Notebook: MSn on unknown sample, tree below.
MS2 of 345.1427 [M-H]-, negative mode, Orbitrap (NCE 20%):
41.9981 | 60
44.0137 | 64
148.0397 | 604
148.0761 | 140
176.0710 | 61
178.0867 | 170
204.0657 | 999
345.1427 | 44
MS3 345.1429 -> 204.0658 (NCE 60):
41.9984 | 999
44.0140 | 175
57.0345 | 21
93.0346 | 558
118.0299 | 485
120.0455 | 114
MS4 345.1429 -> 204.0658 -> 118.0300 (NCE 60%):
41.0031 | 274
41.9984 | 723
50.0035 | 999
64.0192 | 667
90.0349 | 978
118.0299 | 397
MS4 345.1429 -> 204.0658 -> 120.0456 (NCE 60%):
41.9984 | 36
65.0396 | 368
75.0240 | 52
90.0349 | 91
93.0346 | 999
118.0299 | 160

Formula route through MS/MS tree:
C16H20F3N2O3- -(C5H10F3N)-> C11H10NO3- -(C4H6O2)-> C7H4NO-
C16H20F3N2O3- -(C5H10F3N)-> C11H10NO3- -(C4H4O2)-> C7H6NO-
1. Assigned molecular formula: C16H21F3N2O3
2. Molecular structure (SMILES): O=C(NC1c2ccccc2OCC1CO)NC(C(C)C)C(F)(F)F
